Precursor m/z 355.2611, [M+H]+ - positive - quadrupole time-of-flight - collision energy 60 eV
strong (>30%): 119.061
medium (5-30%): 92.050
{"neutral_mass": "354.2532", "precursor_ion": "C20H31N6+", "fragments": "119.061 C7H7N2+; 92.050 C6H6N+", "formula": "C20H30N6", "rdbe": "9", "groups": "tertiary amine, nitrile, piperidine, pyrazole", "smiles": "CCN1CCCC(CN(C)Cc2cc(C#N)n(C)c2)C1c1cnn(C)c1"}
